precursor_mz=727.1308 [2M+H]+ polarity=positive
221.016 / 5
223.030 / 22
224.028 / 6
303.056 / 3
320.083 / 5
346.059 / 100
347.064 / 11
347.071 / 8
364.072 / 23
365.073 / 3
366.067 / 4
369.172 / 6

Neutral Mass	363.0622
Formula	C16H14ClN3O5
Fragments	346.059 C16H13ClN3O4+
Smiles	N(Cc1ccc(C(=O)O)o1)C(=O)c1cc(N2CCNC2=O)ccc1Cl
Instrument	Bruker timsTOF Pro 2
Collision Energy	40 eV
Ccs	246.7
